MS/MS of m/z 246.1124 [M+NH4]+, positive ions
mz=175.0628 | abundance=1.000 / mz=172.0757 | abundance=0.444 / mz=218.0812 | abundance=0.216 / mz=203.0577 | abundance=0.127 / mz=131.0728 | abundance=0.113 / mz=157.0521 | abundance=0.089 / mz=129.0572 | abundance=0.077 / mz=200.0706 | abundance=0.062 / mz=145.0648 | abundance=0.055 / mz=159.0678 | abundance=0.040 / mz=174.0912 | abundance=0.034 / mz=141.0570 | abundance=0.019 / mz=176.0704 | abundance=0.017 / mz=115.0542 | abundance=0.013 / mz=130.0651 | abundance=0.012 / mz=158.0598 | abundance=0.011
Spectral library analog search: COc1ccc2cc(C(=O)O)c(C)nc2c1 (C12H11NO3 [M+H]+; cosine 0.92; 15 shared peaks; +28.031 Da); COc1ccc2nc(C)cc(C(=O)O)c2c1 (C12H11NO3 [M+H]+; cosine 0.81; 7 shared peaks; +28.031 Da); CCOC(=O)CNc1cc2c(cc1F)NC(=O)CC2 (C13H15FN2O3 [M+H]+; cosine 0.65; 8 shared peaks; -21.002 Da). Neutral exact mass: 228.0786. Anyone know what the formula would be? C14H12O3. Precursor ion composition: C14H16NO3+. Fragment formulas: 145.0648 C10H9O+. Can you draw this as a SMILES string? O=C(O)C1COc2ccc3ccccc3c2C1. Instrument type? Orbitrap ID-X. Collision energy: NCE 60.
